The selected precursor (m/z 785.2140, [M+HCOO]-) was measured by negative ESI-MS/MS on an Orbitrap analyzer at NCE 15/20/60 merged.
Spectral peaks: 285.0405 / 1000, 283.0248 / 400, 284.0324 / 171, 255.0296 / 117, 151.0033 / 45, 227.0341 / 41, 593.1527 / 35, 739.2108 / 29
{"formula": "C33H40O19", "np_class": "Shikimates and Phenylpropanoids > Flavonoids > Flavonols", "smiles": "CC1OC(Oc2c(-c3ccc(O)cc3)oc3cc(OC4OC(C)C(O)C(O)C4OC4OC(CO)C(O)C(O)C4O)cc(O)c3c2=O)C(O)C(O)C1O", "name": "Grosvenorine"}
